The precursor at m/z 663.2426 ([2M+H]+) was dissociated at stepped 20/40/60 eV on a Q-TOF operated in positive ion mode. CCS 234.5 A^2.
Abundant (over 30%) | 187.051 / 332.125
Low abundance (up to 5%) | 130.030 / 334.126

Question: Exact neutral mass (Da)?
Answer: 331.1168
Question: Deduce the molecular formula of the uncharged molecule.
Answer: C16H17N3O5
Question: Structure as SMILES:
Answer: Cc1noc(-c2ccccc2C(=O)N2CCOC(CC(=O)O)C2)n1
Question: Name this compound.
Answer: 2-{4-[2-(3-methyl-1,2,4-oxadiazol-5-yl)benzoyl]morpholin-2-yl}acetic acid
